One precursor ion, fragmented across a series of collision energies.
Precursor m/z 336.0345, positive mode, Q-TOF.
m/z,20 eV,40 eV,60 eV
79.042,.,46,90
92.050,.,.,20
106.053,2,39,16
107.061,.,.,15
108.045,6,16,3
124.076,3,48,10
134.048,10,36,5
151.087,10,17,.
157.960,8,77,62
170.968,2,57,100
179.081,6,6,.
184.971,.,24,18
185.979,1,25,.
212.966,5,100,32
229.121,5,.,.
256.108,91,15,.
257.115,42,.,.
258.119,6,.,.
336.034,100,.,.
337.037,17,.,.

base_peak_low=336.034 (C14H15BrN3O2+); base_peak_high=170.968 (C6H6BrN+)
Q: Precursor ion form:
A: [M+H]+
Q: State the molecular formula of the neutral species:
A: C14H14BrN3O2
Q: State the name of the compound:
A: N-[(3-bromopyridin-4-yl)methyl]-4,5,6,7-tetrahydro-1,2-benzoxazole-3-carboxamide
Q: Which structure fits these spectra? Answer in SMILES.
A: O=C(NCc1ccncc1Br)c1noc2c1CCCC2
